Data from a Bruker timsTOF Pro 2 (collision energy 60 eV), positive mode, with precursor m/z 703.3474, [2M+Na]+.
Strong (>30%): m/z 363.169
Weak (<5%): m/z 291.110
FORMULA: C20H24N2O3
FRAGMENTS: 363.169 C20H24N2NaO3+
